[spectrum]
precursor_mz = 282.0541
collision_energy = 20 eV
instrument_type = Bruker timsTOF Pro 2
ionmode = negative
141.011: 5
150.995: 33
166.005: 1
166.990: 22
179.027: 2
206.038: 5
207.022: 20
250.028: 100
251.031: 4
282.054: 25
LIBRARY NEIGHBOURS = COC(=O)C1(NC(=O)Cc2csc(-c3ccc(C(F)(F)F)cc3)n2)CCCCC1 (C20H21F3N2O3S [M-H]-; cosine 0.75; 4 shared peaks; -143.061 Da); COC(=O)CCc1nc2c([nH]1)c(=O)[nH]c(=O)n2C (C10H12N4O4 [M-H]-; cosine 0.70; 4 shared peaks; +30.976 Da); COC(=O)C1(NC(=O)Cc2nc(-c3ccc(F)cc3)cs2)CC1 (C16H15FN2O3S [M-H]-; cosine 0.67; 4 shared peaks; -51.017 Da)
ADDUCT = [M-H]-
CANDIDATE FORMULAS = C13H14ClNO4 (+0.9 ppm), C9H15FNO6P (-2.6 ppm), C14H10ClN5 (-3.9 ppm), C11H13N3O4S (-4.6 ppm), C14H15ClFNS (+5.7 ppm); 35 CHNOPSFCl formulas within 10 ppm
FORMULA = C13H14ClNO4
FRAGMENTS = 250.028 C12H9ClNO3-; 207.022 C11H8ClO2-; 206.038 C11H9ClNO-; 166.990 C8H4ClO2-; 150.995 C8H4ClO-; 141.011 C7H6ClO-
NEUTRAL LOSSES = CH4O (methanol) to 250.028
SMILES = COC(=O)C1(NC(=O)Cc2cc(Cl)ccc2O)CC1
